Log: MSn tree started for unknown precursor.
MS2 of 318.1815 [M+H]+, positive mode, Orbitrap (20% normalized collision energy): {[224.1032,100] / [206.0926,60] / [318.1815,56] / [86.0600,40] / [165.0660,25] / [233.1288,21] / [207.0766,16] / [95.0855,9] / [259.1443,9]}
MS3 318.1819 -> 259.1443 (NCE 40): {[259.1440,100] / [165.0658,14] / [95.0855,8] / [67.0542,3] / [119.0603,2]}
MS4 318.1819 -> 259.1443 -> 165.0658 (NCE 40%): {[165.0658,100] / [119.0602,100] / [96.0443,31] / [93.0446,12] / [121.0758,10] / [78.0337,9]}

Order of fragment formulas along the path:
C17H24N3O3+ -(C2H5NO)-> C15H19N2O2+ -(C7H10)-> C8H9N2O2+
{"formula": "C17H23N3O3", "smiles": "C1CN(c2cccc(C(=O)O)n2)CC2(CCCCC2)N1C(C)=O"}
